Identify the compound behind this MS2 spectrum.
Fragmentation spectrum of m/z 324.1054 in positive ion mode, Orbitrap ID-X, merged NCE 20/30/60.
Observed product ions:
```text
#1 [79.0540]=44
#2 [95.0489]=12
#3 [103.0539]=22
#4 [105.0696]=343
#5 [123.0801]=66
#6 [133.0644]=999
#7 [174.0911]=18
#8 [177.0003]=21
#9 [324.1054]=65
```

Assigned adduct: [M+H-H2O]+. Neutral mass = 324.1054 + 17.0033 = 341.1087 Da.
Taking C19H19NO3S from the 35 candidates at 5 ppm (+0.4 ppm error, RDBE 11).
Annotated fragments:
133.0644 C9H9O+, loss of C10H9NOS
105.0696 C8H9+, loss of C11H9NO2S
All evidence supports C19H19NO3S with the connectivity Cc1ccc(C(=O)NCC(O)c2cc(-c3ccco3)cs2)c(C)c1.
